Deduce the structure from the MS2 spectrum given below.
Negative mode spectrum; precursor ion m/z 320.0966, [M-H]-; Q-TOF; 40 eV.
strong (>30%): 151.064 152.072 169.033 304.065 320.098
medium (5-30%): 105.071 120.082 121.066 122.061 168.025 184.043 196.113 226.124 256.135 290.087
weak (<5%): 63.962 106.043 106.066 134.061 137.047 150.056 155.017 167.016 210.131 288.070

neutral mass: 321.1035
formula: C16H19NO4S
rdbe: 8
groups: alcohol; aniline nitrogen; sulfonamide; benzene ring
smiles: CCc1cccc(S(=O)(=O)Nc2cc(CO)cc(CO)c2)c1
